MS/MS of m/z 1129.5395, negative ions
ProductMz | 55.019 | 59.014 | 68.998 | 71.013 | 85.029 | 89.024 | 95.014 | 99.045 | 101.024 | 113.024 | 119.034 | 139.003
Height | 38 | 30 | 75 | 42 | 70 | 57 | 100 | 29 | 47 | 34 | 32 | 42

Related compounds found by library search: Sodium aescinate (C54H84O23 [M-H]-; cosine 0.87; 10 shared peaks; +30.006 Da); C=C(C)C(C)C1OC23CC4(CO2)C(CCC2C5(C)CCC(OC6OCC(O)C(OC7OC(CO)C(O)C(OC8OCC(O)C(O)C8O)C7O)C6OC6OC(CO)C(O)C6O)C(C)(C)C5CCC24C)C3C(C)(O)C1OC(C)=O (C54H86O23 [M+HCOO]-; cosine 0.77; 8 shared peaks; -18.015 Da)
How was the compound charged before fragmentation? [M-H]-
Best-fit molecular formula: C55H86O24
NP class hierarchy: Terpenoids; Triterpenoids
SMILES: CC=C(C)C(=O)OC1C(O)C2(COC(C)=O)C(O)CC3(C)C(=CCC4C5(C)CCC(OC6OC(C(=O)O)C(OC7OC(CO)C(O)C(O)C7O)C(O)C6OC6OC(CO)C(O)C(O)C6O)C(C)(CO)C5CCC43C)C2CC1(C)C
Typical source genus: Aesculus
Instrument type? Orbitrap ID-X, MSn scans merged into one pseudo-MS2
Which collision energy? merged NCE 20/30/40/60
